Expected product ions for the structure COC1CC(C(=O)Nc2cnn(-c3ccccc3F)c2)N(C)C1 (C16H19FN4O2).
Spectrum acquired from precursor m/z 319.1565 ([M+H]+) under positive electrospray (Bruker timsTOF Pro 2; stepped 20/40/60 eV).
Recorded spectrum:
{114.0918, 100}, {82.0652, 90}, {319.1571, 21}, {67.0418, 6}
Collision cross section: 175.6
